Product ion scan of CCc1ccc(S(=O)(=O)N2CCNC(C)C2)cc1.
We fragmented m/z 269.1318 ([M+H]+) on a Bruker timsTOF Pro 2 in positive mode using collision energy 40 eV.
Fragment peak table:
above 30% of base peak: 85.0766
5-30%: 99.0923 105.0707
below 5%: 79.0549 103.0547
Ion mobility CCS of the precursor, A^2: 163.0
